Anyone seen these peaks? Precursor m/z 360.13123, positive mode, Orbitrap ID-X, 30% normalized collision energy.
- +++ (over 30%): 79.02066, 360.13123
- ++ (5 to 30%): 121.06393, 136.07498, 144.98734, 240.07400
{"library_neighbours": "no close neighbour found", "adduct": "[M+Na]+", "formula": "C19H19N3O3", "fragments": "240.07400 C11H11N3NaO2+; 136.07498 C8H10NO+; 121.06393 C8H9O+", "smiles": "c1ccccc1-c1noc(C)c1C(=O)NN=C(CC)c1ccc(C)o1"}
